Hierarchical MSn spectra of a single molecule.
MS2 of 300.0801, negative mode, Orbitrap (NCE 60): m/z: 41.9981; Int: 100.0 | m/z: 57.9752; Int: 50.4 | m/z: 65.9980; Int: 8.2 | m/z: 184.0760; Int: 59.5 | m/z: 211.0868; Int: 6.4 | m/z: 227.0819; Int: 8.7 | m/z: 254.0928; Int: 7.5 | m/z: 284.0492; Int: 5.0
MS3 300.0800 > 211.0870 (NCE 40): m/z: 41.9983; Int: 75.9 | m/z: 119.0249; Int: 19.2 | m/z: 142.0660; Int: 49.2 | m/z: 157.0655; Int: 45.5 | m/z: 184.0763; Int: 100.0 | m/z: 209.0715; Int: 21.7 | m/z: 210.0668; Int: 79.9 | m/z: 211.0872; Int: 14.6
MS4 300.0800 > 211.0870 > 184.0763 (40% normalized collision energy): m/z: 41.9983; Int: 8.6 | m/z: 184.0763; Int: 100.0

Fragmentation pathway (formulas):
C15H14N3O2S- -(C2H3NOS)-> C13H11N2O- -(CHN)-> C12H10NO-
Adduct	[M-H]-
Formula	C15H15N3O2S
Smiles	CSc1nc(=O)c2c([nH]1)NC(=O)CC2c1ccc(C)cc1
